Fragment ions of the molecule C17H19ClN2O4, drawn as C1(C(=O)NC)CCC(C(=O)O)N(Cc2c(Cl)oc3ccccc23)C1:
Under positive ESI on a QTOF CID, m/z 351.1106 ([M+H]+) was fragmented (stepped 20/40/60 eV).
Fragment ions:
mz,intensity
351.112,107
315.135,144
258.113,61
212.108,22
165.011,999
141.103,154
137.016,205
102.047,96
101.039,90
